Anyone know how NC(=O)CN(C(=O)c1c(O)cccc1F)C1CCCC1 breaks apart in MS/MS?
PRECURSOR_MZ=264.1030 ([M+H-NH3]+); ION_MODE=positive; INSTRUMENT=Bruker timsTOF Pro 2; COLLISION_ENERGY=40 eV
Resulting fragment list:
strong (>30%): 139.020
medium (5-30%): 98.097 83.030
weak (<5%): 111.025
